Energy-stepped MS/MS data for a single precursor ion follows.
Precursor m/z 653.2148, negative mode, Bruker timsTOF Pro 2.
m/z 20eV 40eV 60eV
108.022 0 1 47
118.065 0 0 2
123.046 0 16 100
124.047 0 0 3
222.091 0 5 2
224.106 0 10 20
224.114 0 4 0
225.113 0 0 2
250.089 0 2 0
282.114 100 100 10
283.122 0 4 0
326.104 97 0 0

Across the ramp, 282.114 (C17H16NO3-) is the base peak at the low end and 123.046 (C7H7O2-) at the high end.
adduct	[2M-H]-
fragments	326.104 C18H16NO5-, 282.114 C17H16NO3-, 224.106 C15H14NO-, 123.046 C7H7O2-, 108.022 C6H4O2-
formula	C18H17NO5
smiles	COc1ccccc1OCC(=O)N1CC(C(=O)O)c2ccccc21
